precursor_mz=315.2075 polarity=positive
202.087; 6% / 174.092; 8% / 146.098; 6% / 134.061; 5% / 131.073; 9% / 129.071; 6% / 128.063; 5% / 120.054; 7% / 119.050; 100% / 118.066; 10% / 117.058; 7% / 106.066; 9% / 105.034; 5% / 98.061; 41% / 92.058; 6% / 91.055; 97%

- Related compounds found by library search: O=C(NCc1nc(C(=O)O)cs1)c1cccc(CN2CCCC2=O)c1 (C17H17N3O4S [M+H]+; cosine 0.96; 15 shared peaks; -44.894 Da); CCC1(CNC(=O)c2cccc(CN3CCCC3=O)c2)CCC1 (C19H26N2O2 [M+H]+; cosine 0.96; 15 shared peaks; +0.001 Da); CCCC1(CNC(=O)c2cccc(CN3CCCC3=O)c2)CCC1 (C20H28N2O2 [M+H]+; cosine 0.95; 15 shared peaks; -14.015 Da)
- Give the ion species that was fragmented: [M+H]+
- Possible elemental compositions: C19H26N2O2 (+2.5 ppm), C18H31ClO2 (-3.3 ppm), C9H24F2N8O2 (+3.8 ppm), C13H28F2N2O4 (-4.7 ppm), C14H26F4N2O (+6.7 ppm); 18 CHNOPSFCl formulas within 10 ppm
- Molecular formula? C19H26N2O2
- Label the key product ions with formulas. 119.050 C8H7O+, 118.066 C8H8N+, 106.066 C7H8N+, 98.061 C5H8NO+, 91.055 C7H7+
- Record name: 3-[(2-oxopyrrolidin-1-yl)methyl]-N-{[1-(propan-2-yl)cyclopropyl]methyl}benzamide
- Structure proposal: CC(C)C1(CNC(=O)c2cccc(CN3CCCC3=O)c2)CC1
- Which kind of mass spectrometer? Bruker timsTOF Pro 2
- CE: 60 eV
- CCS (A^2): 179.6
